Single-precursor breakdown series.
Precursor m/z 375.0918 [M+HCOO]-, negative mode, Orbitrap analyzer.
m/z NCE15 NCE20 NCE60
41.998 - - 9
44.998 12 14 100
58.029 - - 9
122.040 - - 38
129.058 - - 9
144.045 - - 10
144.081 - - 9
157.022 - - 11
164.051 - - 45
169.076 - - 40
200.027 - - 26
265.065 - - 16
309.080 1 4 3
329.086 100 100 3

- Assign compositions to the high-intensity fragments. 329.086 C18H15ClFN2O-; 169.076 C11H9N2-; 144.045 C9H6NO-; 122.040 C7H5FN-
- Which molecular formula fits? C18H16ClFN2O
- Tentative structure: O=C(CCc1ccc2[nH]ccc2c1)NCc1ccc(F)c(Cl)c1
- Identified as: N-[(3-CHLORO-4-FLUOROPHENYL)METHYL]-3-(1H-INDOL-5-YL)PROPANAMIDE
